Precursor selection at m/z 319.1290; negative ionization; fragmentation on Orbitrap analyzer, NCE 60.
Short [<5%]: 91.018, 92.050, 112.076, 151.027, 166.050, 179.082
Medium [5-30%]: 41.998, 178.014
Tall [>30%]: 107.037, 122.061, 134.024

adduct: [M-H]-
neutral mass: 320.1372
formula: C16H20N2O5
groups: carboxylic acid; amide; lactam; methoxy; benzene ring
smiles: COc1cc(NC(=O)CN2CCCCCC2=O)ccc1C(=O)O
